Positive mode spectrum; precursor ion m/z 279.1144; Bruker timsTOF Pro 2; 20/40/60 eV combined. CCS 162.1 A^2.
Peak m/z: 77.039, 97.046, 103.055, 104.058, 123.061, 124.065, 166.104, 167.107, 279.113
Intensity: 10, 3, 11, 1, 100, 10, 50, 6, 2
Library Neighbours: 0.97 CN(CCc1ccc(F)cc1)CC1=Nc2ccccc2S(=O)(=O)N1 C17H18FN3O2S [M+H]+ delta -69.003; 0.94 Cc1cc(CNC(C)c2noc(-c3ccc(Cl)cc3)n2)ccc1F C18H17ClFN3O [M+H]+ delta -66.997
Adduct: [M+H]+
Neutral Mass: 278.1067
Candidate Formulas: C16H19ClO2 (-0.8 ppm), C14H15FN2O3 (+1.6 ppm), C9H19ClN6S (-3.3 ppm), C9H15F5N2O2 (+6.3 ppm), C12H12F2N6 (-7.3 ppm); 29 CHNOPSFCl formulas within 10 ppm
Formula: C14H15FN2O3
Diagnostic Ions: 77.039 = phenyl
Groups: carboxylic acid; tertiary amine; benzene ring; aryl fluoride
Smiles: Cc1ccc(F)c(CN(C)Cc2nc(C(=O)O)co2)c1
